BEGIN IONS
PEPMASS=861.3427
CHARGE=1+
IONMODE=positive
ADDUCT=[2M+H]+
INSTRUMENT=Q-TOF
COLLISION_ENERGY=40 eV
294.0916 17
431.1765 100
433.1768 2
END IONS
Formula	C21H26N4O4S
Groups	amide; sulfonamide; benzene ring; imidazole
Smiles	CCOc1ccc(NC(=O)CCc2nc3cc(S(=O)(=O)N(C)C)ccc3n2C)cc1
